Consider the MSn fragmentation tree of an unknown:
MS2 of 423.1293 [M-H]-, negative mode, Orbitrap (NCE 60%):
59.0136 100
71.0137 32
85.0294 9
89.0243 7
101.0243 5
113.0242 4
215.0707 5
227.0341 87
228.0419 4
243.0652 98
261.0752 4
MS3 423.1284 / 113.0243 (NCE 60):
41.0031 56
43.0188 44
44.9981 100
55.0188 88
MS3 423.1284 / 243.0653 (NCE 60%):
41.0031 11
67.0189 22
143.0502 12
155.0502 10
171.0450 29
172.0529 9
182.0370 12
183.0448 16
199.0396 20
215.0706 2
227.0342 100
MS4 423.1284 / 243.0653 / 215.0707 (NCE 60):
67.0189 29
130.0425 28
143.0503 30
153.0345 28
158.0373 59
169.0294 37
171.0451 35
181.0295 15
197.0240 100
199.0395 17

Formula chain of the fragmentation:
C20H23O10-, minus C15H18O7 gives C5H5O3-
C20H23O10-, minus C6H12O6 gives C14H11O4-, minus CO gives C13H11O3-
Proposed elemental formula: C20H24O10
What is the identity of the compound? Isorutarin
Deduced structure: CC(C)(OC1OC(CO)C(O)C(O)C1O)C1Cc2cc3ccc(=O)oc3c(O)c2O1
Usual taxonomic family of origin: Rutaceae
